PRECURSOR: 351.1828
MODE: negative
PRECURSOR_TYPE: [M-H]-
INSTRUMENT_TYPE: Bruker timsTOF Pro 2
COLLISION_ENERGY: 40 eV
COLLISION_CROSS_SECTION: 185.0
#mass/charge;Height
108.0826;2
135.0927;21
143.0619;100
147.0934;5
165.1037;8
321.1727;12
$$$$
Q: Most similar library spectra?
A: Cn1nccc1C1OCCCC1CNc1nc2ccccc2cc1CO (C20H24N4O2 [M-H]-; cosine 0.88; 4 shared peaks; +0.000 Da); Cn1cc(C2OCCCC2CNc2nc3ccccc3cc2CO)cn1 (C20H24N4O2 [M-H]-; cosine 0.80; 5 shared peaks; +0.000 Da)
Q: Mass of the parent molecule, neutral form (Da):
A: 352.1899
Q: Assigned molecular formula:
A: C20H24N4O2
Q: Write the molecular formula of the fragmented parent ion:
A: C20H23N4O2-
Q: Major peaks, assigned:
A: 321.1727 C19H21N4O-; 165.1037 C9H13N2O-; 147.0934 C9H11N2-; 143.0619 C9H7N2-; 135.0927 C8H11N2-
Q: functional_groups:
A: alcohol, benzene ring, pyridine, pyrazole
Q: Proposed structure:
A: c1ccc2cc(CO)c(NCC3CCOC3c3cnn(CC)c3)nc2c1
